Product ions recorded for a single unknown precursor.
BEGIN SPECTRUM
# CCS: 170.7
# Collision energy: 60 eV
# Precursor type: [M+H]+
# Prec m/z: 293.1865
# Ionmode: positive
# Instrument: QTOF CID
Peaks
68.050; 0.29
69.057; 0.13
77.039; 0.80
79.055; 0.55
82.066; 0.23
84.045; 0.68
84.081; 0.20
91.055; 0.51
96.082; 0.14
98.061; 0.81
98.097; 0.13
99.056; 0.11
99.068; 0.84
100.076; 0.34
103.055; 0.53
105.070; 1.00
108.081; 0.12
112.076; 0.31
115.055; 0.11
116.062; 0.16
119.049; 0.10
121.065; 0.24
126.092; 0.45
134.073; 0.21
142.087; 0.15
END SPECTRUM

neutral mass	292.1787
precursor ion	C16H25N2O3+
fragments	105.070 C8H9+; 103.055 C8H7+; 99.068 C5H9NO+; 98.061 C5H8NO+; 91.055 C7H7+; 84.045 C4H6NO+; 79.055 C6H7+; 77.039 C6H5+
diagnostic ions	100.076 = methylene-morpholinium, 77.039 = phenyl
formula	C16H24N2O3
rdbe	6
groups	amide, tertiary amine, benzene ring, morpholine
smiles	c1c(C)ccc(C)c1OCCN1CCOC(C)C1C(N)=O
